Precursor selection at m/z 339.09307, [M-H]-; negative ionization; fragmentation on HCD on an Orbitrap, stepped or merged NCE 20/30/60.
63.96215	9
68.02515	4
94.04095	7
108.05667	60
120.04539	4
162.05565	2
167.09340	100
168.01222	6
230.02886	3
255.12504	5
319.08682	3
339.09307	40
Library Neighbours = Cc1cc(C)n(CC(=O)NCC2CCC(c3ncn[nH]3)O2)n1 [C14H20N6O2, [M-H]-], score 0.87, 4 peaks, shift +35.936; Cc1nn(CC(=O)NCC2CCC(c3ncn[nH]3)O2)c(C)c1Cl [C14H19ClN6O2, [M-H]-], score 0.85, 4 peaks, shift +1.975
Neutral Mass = 340.1005
Candidate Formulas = C14H17FN4O3S (-0.6 ppm), C8H16F4N4O6 (-0.7 ppm), C15H21N2O3PS (-2.1 ppm), C13H16N4O7 (-4.6 ppm), C9H12F4N8O2 (-4.7 ppm); 44 CHNOPSFCl formulas within 5 ppm
Formula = C14H17FN4O3S
Fragments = 168.01222 C7H6NO2S-; 167.09340 C7H11N4O-; 108.05667 C5H6N3-; 94.04095 C4H4N3-; 63.96215 O2S-
Smiles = O=S(=O)(Cc1ccccc1F)NCC1CCC(c2ncn[nH]2)O1
